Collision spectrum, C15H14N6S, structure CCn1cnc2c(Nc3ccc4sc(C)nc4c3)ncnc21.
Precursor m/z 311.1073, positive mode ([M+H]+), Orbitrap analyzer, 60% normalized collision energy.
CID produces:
283.0761	100	C13H11N6S+
190.0433	89
164.0402	38	C8H8N2S+
256.0648	21
94.0398	21
148.0215	15	C8H6NS+
165.0480	14	C8H9N2S+
242.0494	12
175.0324	12
266.0493	9	C13H8N5S+
209.0696	9
112.0504	8
